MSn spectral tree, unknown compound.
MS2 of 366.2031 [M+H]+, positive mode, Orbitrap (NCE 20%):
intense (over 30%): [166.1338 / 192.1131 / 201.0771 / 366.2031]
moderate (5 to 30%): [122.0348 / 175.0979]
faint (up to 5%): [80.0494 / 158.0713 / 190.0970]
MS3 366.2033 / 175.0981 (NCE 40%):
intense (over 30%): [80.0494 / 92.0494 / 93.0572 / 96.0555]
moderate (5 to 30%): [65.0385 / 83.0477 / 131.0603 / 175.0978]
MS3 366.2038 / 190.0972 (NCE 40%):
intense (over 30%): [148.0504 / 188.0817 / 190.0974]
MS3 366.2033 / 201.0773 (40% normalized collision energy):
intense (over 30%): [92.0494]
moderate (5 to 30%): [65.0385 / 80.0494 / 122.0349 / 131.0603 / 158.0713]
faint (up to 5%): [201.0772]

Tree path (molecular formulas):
C19H24N7O+, minus C10H13N3O gives C9H11N4+
C19H24N7O+, minus C9H12N4 gives C10H12N3O+
C19H24N7O+, minus C9H15N3 gives C10H9N4O+
formula	C19H23N7O
smiles	Cn1nccc1C1CCCN(C(=O)Nc2ccn(Cc3ccncc3)n2)C1
